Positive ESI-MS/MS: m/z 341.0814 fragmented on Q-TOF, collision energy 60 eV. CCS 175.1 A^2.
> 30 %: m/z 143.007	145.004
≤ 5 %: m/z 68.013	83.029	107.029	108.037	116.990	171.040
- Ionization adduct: [M+H]+
- Formula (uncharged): C14H14ClFN4O3
- Identify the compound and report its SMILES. CC(C)(NC(=O)Cn1cc(C(=O)O)nn1)c1cccc(Cl)c1F
- Structure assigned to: 1-({[2-(3-chloro-2-fluorophenyl)propan-2-yl]carbamoyl}methyl)-1H-1,2,3-triazole-4-carboxylic acid
